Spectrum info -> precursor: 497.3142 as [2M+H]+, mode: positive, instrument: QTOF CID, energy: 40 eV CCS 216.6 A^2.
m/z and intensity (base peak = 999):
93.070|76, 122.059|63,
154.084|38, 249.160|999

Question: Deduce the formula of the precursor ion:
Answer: C28H41N4O4+
Question: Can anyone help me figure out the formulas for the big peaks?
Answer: 249.160 C14H21N2O2+; 122.059 C7H8NO+; 93.070 C7H9+
Question: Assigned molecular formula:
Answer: C14H20N2O2
Question: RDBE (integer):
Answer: 6
Question: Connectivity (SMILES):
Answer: Cc1ccc(C(=O)N2C3CCC2CC(O)C3)n1C
